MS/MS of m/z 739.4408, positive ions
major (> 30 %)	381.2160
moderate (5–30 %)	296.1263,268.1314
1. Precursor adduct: [2M+Na]+
2. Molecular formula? C21H30N2O3
3. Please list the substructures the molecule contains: amide, methoxy, benzene ring, piperidine
4. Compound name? 2-(1-methoxycyclobutyl)-N-[1-oxo-3-phenyl-1-(piperidin-1-yl)propan-2-yl]acetamide
5. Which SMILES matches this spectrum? C(C(=O)NC(Cc1ccccc1)C(=O)N1CCCCC1)C1(OC)CCC1
6. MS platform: Bruker timsTOF Pro 2
7. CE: 60 eV
8. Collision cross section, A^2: 270.5
